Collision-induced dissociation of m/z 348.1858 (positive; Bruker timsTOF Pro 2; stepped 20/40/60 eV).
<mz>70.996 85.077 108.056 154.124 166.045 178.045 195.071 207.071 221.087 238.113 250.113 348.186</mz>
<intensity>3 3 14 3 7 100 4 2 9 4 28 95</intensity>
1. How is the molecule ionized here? [M+H]+
2. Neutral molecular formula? C17H25N5OS
3. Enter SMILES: Cn1ccc(-c2nc(CN3CCNCCC34CCOCC4)cs2)n1
4. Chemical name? 7-{[2-(1-methyl-1H-pyrazol-3-yl)-1,3-thiazol-4-yl]methyl}-3-oxa-7,10-diazaspiro[5.6]dodecane
